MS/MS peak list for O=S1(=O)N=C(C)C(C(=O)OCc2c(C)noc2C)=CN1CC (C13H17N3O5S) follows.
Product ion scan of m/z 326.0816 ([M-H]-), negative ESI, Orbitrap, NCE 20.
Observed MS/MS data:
63.9619 (2), 125.0352 (3), 125.0713 (8), 152.0582 (2), 153.0662 (43), 173.0382 (40), 217.0280 (49), 282.0910 (3), 326.0808 (100)
